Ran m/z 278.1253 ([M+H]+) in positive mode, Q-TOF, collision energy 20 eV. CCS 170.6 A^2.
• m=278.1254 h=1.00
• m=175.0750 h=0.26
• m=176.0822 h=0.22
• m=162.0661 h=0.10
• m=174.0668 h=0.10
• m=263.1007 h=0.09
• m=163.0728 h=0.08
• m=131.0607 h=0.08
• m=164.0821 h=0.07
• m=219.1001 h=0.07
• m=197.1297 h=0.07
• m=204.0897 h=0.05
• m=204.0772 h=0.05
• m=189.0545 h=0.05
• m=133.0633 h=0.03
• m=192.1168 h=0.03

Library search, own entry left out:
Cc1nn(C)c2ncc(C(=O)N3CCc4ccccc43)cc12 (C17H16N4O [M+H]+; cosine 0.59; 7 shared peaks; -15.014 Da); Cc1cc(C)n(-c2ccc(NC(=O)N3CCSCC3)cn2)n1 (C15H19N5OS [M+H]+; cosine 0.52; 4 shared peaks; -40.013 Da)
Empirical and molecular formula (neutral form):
C12H15N5O3
Does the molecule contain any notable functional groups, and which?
amide, methoxy, benzene ring
Structural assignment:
CCOCC(=O)Nc1ccc(OC)c(-n2cnnn2)c1
